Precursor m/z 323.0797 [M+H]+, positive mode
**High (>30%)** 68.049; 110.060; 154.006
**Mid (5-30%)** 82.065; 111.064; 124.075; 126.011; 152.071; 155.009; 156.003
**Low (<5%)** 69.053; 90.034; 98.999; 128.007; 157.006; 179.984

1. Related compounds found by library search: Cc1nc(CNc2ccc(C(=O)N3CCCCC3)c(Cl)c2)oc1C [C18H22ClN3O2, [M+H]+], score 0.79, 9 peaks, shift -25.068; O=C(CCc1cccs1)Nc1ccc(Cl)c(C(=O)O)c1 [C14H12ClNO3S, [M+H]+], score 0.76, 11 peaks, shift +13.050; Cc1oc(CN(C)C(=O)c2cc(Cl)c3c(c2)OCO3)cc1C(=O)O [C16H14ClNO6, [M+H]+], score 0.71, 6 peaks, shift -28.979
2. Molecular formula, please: C15H15ClN2O4
3. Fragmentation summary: 154.006 C7H5ClNO+, 110.060 C6H8NO+, 68.049 C4H6N+
4. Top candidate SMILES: Cc1noc(C)c1CCC(=O)Nc1cc(Cl)ccc1C(=O)O
5. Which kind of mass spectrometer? Bruker timsTOF Pro 2
6. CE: 40 eV
7. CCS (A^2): 176.4
